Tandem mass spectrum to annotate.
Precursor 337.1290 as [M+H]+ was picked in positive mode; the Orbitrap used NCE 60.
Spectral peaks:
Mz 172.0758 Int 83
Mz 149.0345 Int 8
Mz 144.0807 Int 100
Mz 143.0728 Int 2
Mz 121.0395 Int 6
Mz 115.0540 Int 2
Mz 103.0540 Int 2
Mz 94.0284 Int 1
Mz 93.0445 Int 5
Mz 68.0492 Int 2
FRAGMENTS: 172.0758 C11H10NO+; 149.0345 C7H5N2O2+; 144.0807 C10H10N+; 121.0395 C6H5N2O+; 93.0445 C5H5N2+
FORMULA: C18H16N4O3
SMILES: Cn1c(=O)c(CNC(=O)c2cccnc2C(N)=O)cc2ccccc21
